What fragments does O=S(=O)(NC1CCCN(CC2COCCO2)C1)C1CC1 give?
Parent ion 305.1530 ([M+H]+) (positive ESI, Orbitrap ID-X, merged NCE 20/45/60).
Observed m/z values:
Abundant: m/z 98.0963 [C6H12N+] 184.1332 [C10H18NO2+] 305.1530 [C13H25N2O4S+]
Less abundant: m/z 57.0333 [C3H5O+] 70.0649 [C4H8N+] 84.0806 [C5H10N+] 217.1006 [C9H17N2O2S+]
Low abundance: m/z 44.0494 [C2H6N+] 45.0334 [C2H5O+] 55.0541 [C4H7+] 96.0806 [C6H10N+] 99.0439 [C5H7O2+] 111.0915 [C6H11N2+]
